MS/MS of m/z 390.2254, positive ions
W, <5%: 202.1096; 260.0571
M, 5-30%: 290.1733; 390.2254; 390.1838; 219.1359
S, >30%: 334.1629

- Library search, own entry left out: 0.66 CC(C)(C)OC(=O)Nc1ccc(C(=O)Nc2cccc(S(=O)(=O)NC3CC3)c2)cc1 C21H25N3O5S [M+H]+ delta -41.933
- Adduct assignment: [M+H]+
- Formula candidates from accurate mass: C18H27N7O3 (+1.5 ppm), C17H31F4NO4 (-2.0 ppm), C18H35N3O2S2 (+2.7 ppm), C20H33F2NO2S (-4.8 ppm); 24 CHNOPSFCl formulas within 5 ppm
- Molecular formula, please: C18H27N7O3
- Fragmentation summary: 334.1629 C14H20N7O3+; 290.1733 C13H20N7O+; 219.1359 C10H15N6+
- Identify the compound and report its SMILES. CC(NC(=O)OC(C)(C)C)C(=O)NCc1nnc2ccc(N3CCCC3)nn12
- Which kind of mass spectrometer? Orbitrap ID-X
- Collision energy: 20% (normalized)
